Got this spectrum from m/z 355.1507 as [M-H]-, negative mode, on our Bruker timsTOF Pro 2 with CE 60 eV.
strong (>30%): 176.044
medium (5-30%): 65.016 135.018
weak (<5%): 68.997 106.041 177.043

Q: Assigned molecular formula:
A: C15H19F3N6O
Q: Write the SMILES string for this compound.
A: C1C(c2nncn2C)CC(O)C1CNc1cc(C(F)(F)F)nc(C)n1
